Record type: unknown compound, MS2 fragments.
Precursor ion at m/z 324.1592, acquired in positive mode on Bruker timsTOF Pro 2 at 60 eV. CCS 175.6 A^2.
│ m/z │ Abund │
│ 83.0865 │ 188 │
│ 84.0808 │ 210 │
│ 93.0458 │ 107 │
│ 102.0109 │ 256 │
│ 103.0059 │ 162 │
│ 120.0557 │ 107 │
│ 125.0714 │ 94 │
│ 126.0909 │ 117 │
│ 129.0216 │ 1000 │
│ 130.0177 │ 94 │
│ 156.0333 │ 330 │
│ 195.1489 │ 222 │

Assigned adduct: [M+H]+. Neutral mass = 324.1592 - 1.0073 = 323.1519 Da.
33 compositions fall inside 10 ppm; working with C15H22ClN5O (+2.0 ppm; RDBE 7).
Diagnostic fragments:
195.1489 C11H19N2O+, loss of C4H4ClN3
156.0333 C6H7ClN3+, loss of C9H16N2O
126.0909 C7H12NO+, loss of C8H11ClN4
84.0808 C5H10N+, loss of C10H13ClN4O; tetrahydropyridinium (piperidine type)
83.0865 C6H11+, loss of C9H12ClN5O
Fragment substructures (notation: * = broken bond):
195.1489 *CCN(CC*)C(=O)N1CCC(C)CC1
126.0909 *C(=O)N1CCC(C)CC1
84.0808 *C1CCN(*)CC1
83.0865 *CCC(C)CC*
The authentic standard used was 5-chloro-4-[4-(4-methylpiperidine-1-carbonyl)piperazin-1-yl]pyrimidine, C15H22ClN5O, SMILES CC1CCN(C(=O)N2CCN(c3ncncc3Cl)CC2)CC1.
